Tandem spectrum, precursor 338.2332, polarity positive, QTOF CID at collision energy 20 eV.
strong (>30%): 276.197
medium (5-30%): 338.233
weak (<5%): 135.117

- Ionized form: [M+H]+
- Which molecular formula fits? C19H31NO4
- Structural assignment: O=C(NCC1(OCCO)CCOCC1)C12CC3CC(CC(C3)C1)C2
